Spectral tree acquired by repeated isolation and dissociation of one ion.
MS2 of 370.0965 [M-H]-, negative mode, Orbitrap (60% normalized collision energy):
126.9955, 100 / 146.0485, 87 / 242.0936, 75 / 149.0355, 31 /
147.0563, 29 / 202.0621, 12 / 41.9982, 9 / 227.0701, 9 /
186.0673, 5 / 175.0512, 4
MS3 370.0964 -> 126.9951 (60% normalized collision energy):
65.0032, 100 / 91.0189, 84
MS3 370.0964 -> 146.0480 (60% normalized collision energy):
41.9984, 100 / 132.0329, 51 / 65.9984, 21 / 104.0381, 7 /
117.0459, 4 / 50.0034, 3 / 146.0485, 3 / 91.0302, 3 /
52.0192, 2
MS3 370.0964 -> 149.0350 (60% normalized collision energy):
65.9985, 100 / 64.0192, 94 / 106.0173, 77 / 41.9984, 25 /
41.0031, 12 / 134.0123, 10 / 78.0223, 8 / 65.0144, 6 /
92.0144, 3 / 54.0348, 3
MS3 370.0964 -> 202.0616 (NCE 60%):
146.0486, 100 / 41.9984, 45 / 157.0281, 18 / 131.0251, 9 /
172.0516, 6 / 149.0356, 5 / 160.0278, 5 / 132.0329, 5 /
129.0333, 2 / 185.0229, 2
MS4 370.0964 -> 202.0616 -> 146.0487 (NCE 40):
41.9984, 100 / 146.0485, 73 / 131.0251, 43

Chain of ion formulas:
C19H17ClN3O3- -(C13H13N3O2)-> C6H4ClO-
C19H17ClN3O3- -(C9H9ClO)-> C10H8N3O2- -(C2H2NO)-> C8H6N2O-
formula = C19H18ClN3O3
smiles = Cn1c(=O)[nH]c2cc(C(=O)N3CCC(Oc4ccccc4Cl)C3)ccc21
